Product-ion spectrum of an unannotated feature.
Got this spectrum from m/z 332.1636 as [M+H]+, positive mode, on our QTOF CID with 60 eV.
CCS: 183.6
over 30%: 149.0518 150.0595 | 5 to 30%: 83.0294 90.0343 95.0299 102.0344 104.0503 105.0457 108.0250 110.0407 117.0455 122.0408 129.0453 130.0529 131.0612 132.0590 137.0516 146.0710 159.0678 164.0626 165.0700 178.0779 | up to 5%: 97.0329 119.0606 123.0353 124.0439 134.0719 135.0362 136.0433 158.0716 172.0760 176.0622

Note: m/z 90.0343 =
C6H4N+
What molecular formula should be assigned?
C15H18FN7O
Functional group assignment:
aniline nitrogen; benzene ring; aryl fluoride
Give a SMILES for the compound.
Cc1nnnn1-c1cc(NCc2noc(CC(C)C)n2)ccc1F
